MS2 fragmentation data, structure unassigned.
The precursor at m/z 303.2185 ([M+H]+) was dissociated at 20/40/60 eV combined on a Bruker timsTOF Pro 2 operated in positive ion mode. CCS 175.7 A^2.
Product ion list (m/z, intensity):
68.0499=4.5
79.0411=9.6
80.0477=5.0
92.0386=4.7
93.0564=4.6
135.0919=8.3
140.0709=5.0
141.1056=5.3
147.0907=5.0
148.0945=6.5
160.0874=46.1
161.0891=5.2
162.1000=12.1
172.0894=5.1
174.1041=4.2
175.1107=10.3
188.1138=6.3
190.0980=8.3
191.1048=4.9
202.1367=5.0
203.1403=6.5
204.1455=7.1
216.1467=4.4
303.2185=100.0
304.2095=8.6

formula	C17H26N4O
smiles	Cc1cc(N2CCCC2CN2CCOCC2)nc(C2CC2)n1
